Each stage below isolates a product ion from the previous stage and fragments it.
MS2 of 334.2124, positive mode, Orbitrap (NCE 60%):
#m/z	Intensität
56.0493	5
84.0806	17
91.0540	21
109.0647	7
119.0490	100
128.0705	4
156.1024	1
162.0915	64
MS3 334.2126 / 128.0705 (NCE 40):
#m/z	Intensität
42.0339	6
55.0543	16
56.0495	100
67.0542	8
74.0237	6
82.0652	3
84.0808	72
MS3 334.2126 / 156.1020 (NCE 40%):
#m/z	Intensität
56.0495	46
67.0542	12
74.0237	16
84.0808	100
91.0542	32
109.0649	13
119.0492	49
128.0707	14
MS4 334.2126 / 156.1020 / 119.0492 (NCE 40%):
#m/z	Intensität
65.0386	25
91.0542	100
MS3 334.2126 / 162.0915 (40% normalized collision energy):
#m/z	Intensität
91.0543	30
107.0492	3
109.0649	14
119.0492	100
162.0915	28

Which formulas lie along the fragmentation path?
C18H28N3O3+, minus C12H18N2O gives C6H10NO2+
C18H28N3O3+, minus C10H14N2O gives C8H14NO2+, minus H7NO gives C8H7O+
C18H28N3O3+, minus C8H16N2O2 gives C10H12NO+
Adduct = [M+H]+
Formula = C18H27N3O3
Smiles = N1(C(=O)OCC)CCC(NCCNC(=O)c2ccccc2C)CC1
